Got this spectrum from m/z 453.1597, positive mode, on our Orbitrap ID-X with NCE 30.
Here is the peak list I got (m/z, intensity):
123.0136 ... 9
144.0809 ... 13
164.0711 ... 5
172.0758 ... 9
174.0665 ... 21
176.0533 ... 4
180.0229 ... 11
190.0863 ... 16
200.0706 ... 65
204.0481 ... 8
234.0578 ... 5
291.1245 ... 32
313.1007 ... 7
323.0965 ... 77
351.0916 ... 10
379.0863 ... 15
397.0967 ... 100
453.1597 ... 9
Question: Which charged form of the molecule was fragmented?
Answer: [M+H]+
Question: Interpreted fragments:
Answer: 397.0967 C19H17N4O4S+; 379.0863 C19H15N4O3S+; 323.0965 C17H15N4OS+; 200.0706 C12H10NO2+; 190.0863 C11H12NO2+
Question: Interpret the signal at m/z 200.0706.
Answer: C12H10NO2+
Question: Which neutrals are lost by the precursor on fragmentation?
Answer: C4H8 (butene) to 397.0967
Question: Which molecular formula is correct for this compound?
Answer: C23H24N4O4S
Question: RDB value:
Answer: 14
Question: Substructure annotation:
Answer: ester, lactam, thioether, benzene ring, pyridine
Question: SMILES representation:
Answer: CC(C)(C)OC(=O)CN1C(=O)C(Sc2nnc(-c3ccncc3)o2)CCc2ccccc21
